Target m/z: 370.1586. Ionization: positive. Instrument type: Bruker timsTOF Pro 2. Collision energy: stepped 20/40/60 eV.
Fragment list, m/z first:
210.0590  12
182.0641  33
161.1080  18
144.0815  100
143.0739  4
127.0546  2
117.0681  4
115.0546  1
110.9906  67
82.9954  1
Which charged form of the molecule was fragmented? [M+H]+. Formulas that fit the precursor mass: C20H23N3O2S (+0.6 ppm), C21H24NO3P (+5.3 ppm), C17H19N7O3 (-9.8 ppm); 75 CHNOPSFCl formulas within 10 ppm. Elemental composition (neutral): C20H23N3O2S. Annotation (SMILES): CC(C)C(NC(=O)c1cccs1)C(=O)NCCc1c[nH]c2ccccc12. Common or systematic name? N-[2-(1H-indol-3-yl)ethyl]-3-methyl-2-[(thiophen-2-yl)formamido]butanamide.
